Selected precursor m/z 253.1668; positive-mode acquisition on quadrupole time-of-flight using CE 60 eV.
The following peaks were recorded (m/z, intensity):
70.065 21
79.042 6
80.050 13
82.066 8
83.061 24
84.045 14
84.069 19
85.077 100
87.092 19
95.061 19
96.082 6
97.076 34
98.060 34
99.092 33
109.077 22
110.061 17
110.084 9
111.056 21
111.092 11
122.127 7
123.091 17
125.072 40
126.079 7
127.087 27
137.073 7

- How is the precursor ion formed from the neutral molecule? [M+H]+
- Deduce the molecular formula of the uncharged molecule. C12H20N4O2
- In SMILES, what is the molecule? Cc1nn(C)c(C)c1OCC(=O)N1CCNCC1
